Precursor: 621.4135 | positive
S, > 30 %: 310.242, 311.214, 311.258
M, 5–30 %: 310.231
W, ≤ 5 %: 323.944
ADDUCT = [2M+H]+
NEUTRAL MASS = 310.2045
FORMULA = C20H26N2O
PRECURSOR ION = C40H53N4O2+
FRAGMENTS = 311.214 C20H27N2O+
INSTRUMENT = Bruker timsTOF Pro 2
COLLISION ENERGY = 40 eV
CCS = 264.4
